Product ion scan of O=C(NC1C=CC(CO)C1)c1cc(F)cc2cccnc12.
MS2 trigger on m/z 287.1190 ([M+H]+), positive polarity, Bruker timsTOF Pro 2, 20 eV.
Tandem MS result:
LARGE [over 30%]: m/z 174.0357 [C10H5FNO+], 191.0621 [C10H8FN2O+]
MEDIUM [5 to 30%]: m/z 79.0551, 287.1200 [C16H16FN2O2+]
Collision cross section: 163.3
